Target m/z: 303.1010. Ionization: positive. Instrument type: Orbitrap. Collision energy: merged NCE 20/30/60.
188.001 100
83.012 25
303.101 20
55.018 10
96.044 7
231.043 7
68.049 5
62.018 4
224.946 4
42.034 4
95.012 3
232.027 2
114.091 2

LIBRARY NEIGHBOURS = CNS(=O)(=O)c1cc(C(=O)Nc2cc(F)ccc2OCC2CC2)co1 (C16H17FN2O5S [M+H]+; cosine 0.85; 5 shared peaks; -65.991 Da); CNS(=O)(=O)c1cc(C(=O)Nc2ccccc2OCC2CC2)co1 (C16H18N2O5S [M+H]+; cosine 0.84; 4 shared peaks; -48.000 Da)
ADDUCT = [M+H]+
FORMULA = C12H18N2O5S
FRAGMENTS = 188.001 C6H6NO4S+, 83.012 C4H3O2+, 55.018 C3H3O+
SMILES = CCC1COCCN1C(=O)c1coc(S(=O)(=O)NC)c1
